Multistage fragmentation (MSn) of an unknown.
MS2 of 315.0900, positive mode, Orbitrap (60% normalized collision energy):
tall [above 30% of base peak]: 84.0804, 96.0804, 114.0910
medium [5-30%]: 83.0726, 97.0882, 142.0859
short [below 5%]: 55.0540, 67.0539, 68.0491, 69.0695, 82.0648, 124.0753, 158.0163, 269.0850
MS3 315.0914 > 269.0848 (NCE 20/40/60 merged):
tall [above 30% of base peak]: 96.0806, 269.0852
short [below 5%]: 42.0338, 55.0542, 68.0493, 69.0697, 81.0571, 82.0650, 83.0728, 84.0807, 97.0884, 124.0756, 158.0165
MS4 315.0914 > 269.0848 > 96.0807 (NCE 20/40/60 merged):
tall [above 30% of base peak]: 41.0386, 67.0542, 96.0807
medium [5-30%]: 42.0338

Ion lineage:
C14H17ClFN2O3+ -(CH2O2)-> C13H15ClFN2O+ -(C7H5ClFNO)-> C6H10N+
What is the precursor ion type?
[M+H]+
Formula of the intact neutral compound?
C14H16ClFN2O3
Structure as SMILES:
CC1(C(=O)O)CCCN1CC(=O)Nc1ccc(F)cc1Cl
